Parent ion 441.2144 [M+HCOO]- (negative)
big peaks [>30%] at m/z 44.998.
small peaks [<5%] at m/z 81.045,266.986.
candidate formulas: C22H28N4O3 (+0.1 ppm), C20H30F2N4S (+0.7 ppm), C19H37FO3S2 (-1.6 ppm); 32 CHNOPSFCl formulas within 5 ppm
formula: C22H28N4O3
smiles: COc1cccc(CNC(=O)N2CCN(C(=O)N(C)Cc3ccccc3)CC2)c1
instrument: Orbitrap ID-X
collision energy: NCE 60
